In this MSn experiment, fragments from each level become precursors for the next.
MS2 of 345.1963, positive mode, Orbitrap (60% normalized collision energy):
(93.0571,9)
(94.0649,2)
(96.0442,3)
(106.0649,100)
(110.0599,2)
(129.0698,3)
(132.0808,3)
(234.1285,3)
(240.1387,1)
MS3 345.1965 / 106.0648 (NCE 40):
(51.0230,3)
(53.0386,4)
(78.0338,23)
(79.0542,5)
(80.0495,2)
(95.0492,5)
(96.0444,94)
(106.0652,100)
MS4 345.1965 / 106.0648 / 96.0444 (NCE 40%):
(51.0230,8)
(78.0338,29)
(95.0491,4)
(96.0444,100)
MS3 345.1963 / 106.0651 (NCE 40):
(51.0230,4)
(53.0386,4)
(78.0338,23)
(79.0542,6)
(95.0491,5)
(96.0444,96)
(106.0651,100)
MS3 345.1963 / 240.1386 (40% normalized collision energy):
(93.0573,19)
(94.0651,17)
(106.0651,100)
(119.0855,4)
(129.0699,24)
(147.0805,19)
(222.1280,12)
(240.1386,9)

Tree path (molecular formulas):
C23H25N2O+, minus C16H17NO gives C7H8N+
C23H25N2O+, minus C16H17NO gives C7H8N+
C23H25N2O+, minus C7H7N gives C16H18NO+
1. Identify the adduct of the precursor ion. [M+H]+
2. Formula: C23H24N2O
3. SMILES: CC(CCc1ccccn1)(CCc1ccccn1)C(=O)c1ccccc1
